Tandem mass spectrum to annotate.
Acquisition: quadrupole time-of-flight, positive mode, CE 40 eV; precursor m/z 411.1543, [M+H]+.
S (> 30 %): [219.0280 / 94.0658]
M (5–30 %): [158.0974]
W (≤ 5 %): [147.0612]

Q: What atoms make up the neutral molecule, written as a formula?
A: C23H23FN2O2S
Q: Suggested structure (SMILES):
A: Cc1cc(C(=O)N2CCC(O)(Cc3ccncc3)CC2)sc1-c1ccc(F)cc1
